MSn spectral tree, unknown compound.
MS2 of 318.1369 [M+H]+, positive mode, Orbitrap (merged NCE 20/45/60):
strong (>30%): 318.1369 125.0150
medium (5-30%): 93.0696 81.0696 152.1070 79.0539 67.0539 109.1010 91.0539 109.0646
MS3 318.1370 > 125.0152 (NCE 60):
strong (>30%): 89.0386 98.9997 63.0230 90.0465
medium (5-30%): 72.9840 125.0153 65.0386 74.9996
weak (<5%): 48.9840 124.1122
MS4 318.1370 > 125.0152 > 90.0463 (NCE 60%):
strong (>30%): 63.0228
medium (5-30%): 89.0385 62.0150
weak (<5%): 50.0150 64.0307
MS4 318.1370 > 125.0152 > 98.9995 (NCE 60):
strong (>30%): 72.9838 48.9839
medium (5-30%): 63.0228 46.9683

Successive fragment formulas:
C17H21ClN3O+ -(C10H15N3O)-> C7H6Cl+ -(Cl)-> C7H6+
C17H21ClN3O+ -(C10H15N3O)-> C7H6Cl+ -(C2H2)-> C5H4Cl+
Question: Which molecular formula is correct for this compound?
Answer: C17H20ClN3O
Question: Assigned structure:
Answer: C(c1nc(Cc2ccc(Cl)cc2)no1)C1CC2CCC(C1)N2
